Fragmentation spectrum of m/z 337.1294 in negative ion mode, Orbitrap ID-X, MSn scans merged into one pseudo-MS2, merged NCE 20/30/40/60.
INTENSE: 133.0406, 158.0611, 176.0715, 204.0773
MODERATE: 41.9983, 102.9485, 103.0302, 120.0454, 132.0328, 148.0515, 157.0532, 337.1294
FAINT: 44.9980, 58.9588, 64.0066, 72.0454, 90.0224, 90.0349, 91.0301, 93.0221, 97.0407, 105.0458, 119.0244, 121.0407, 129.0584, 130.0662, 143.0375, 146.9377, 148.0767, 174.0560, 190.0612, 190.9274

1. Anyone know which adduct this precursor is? [M-H]-
2. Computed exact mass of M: 338.1379
3. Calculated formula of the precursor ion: C18H17N4O3-
4. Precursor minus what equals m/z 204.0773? C8H7NO
5. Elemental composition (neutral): C18H18N4O3
6. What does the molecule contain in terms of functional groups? amide; benzene ring; pyridine
7. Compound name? 2-[5-(5-ETHYL-1,3,4-OXADIAZOL-2-YL)-2-OXO-1,2-DIHYDROPYRIDIN-1-YL]-N-(4-METHYLPHENYL)ACETAMIDE
8. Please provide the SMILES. CCc1nnc(-c2ccc(=O)n(CC(=O)Nc3ccc(C)cc3)c2)o1
